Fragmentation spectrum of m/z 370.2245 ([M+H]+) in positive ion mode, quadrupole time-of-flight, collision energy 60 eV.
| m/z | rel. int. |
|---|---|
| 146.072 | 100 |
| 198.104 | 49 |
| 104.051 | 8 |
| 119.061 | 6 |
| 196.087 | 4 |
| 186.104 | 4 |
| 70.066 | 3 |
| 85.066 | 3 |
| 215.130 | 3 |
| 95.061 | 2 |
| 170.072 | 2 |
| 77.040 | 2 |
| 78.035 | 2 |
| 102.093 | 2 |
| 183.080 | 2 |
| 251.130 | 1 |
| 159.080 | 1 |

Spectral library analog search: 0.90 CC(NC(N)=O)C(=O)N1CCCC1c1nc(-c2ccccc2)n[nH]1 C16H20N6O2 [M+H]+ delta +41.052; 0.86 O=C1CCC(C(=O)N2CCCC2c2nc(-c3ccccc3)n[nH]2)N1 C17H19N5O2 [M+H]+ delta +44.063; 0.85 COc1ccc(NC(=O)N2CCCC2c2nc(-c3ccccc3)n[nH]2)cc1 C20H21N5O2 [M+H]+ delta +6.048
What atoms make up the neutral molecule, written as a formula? C20H27N5O2
Fragment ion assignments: 198.104 C12H12N3+, 196.087 C12H10N3+, 146.072 C8H8N3+, 119.061 C7H7N2+, 104.051 C7H6N+
Anyone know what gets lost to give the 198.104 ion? C8H16N2O2
Which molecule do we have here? 3-methyl-N-{3-oxo-3-[2-(3-phenyl-1H-1,2,4-triazol-5-yl)pyrrolidin-1-yl]propyl}butanamide
2D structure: CC(C)CC(=O)NCCC(=O)N1CCCC1c1nc(-c2ccccc2)n[nH]1
